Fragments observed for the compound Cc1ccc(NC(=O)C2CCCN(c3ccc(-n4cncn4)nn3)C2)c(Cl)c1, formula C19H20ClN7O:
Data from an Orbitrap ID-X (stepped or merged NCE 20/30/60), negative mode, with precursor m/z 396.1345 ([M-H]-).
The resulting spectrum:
INTENSE: 140.0261 187.0721 396.1323 | MODERATE: 68.0246 104.0495 160.0614 243.0982 | FAINT: 118.0399 133.0506 161.0567 228.0874 229.1190
